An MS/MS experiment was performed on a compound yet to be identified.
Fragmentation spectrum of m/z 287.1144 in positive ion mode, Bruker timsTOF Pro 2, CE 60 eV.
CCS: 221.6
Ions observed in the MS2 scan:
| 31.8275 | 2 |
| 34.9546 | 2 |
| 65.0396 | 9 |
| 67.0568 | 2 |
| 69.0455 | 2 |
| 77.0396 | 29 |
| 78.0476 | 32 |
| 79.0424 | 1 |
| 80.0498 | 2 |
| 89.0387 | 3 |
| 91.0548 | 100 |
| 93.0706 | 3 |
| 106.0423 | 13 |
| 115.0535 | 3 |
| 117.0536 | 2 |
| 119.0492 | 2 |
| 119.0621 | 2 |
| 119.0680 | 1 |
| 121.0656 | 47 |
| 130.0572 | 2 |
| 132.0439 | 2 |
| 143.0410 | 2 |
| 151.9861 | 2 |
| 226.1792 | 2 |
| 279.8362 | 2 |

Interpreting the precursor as [M+H]+ gives M = 287.1144 - 1.0073, i.e. 286.1071 Da.
Considering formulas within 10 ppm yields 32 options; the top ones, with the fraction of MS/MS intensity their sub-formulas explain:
C14H14N4O3 +1.9 ppm, 95%
C11H15FN4O4 -2.1 ppm, 95%
C12H16F2N4S +2.6 ppm, 95%
C11H18N4O3S -9.9 ppm, 96%
Result: C14H14N4O3 (+1.9 ppm, RDBE 10). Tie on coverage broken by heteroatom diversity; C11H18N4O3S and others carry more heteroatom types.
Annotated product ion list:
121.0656 C8H9O+, loss of C6H6N4O2
91.0548 C7H7+, loss of C7H8N4O3; benzyl/tropylium
78.0476 C6H6+, loss of C8H9N4O3
77.0396 C6H5+, loss of C8H10N4O3; phenyl
65.0396 C5H5+, loss of C9H10N4O3
ID: COc1cccc(Cc2nc(Cc3noc(C)n3)no2)c1  FORMULA: C14H14N4O3
